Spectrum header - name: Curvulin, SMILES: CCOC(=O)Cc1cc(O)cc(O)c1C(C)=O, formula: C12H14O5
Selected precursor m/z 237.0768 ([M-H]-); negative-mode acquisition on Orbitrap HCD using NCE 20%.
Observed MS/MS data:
M/Z	I	label
147.045	0.058	C9H7O2-
149.024	0.032	C8H5O3-
191.035	0.310	C10H7O4-
193.087	0.121	C11H13O3-
195.066	0.183	C10H11O4-
237.077	1.000	C12H13O5-
